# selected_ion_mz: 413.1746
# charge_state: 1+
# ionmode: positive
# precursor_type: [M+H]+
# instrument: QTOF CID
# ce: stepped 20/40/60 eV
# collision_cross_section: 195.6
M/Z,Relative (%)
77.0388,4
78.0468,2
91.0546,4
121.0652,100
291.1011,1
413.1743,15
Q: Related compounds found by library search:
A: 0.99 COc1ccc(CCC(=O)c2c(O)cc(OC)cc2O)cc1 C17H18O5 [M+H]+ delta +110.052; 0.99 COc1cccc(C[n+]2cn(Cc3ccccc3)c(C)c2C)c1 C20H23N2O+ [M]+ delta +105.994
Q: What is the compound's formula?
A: C22H25ClN4O2
Q: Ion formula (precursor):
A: C22H26ClN4O2+
Q: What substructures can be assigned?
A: methoxy, tertiary amine, benzene ring, pyridine, pyrimidine, aryl chloride
Q: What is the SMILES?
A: COc1ccc(CN2CCCN(Cc3cc(=O)n4cc(Cl)ccc4n3)CC2)cc1
